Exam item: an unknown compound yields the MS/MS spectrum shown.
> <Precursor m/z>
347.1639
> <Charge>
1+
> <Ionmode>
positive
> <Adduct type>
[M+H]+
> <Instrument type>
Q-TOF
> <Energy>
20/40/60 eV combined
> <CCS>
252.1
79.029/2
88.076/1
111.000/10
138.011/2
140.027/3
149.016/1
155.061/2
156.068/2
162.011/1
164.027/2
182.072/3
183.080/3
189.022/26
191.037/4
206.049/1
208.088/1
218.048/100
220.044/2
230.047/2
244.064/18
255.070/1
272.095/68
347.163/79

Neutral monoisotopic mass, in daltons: 346.1560
Determine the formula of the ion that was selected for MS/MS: C18H24ClN4O+
Which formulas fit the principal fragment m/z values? 272.095 C15H15ClN3+; 218.048 C11H9ClN3+; 189.022 C10H6ClN2+
For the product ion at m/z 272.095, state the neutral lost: C3H9NO
Which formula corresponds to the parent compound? C18H23ClN4O
Unsaturation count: 9
Functional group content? alcohol; tertiary amine; aniline nitrogen; benzene ring; piperidine; aryl chloride
Assigned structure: CN(CCO)C1CCN(c2ccc(-c3ccccc3Cl)nn2)CC1
